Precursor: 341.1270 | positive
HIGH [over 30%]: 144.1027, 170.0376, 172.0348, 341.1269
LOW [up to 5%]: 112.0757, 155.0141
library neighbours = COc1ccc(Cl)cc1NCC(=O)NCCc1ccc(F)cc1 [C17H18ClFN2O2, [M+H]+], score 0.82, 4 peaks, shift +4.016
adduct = [M+H]+
neutral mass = 340.1190
formula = C16H21ClN2O4
fragments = 170.0376 C8H9ClNO+; 144.1027 C7H14NO2+
name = methyl 1-{2-[(5-chloro-2-methoxyphenyl)amino]acetyl}piperidine-4-carboxylate
smiles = COc1ccc(Cl)cc1NCC(=O)N1CCC(C(=O)OC)CC1
instrument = Bruker timsTOF Pro 2
collision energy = 20 eV
ccs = 179.8
